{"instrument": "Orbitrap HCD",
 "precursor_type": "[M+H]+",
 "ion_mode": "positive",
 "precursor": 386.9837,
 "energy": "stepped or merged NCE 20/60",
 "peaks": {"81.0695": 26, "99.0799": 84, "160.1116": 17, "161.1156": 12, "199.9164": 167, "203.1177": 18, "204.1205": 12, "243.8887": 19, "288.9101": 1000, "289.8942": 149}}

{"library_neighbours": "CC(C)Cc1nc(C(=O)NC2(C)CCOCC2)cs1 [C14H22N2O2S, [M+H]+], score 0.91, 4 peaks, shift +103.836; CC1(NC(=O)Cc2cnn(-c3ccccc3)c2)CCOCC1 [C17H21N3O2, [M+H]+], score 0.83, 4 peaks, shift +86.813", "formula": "C14H15BrN2O2S2", "smiles": "CC1(NC(=O)c2csc(-c3ccc(Br)s3)n2)CCOCC1"}
